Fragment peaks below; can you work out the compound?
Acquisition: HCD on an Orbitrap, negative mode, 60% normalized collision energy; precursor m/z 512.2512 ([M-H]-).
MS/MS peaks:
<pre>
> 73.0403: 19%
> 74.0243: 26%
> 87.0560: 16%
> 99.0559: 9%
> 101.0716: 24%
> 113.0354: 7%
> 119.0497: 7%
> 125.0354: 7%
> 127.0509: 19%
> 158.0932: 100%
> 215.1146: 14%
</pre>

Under [M-H]-, neutral M equals 512.2512 + 1.0073 = 513.2585 Da.
Searched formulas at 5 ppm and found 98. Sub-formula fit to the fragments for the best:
C26H35N5O6 -0.5 ppm, 100%
C18H39N7O8S +0.8 ppm, 100%
C21H36ClN9O4 +1.2 ppm, 100%
Rather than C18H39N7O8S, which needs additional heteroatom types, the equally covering C26H35N5O6 is selected (-0.5 ppm, RDBE 12).
Identify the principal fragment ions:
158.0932 C6H12N3O2-, loss of C20H22N2O4
127.0509 C5H7N2O2-, loss of C21H27N3O4
101.0716 C4H9N2O-, loss of C22H25N3O5
87.0560 C3H7N2O-, loss of C23H27N3O5
73.0403 C2H5N2O-, loss of C24H29N3O5
Which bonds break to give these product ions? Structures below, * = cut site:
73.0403 *NC(=O)C(*)N
Which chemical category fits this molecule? Carboxylic acids and derivatives / Amino acids, peptides, and analogues
Final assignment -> DAMGO, C26H35N5O6, CC(NC(=O)C(N)Cc1ccc(O)cc1)C(=O)NCC(=O)N(C)C(Cc1ccccc1)C(=O)NCCO
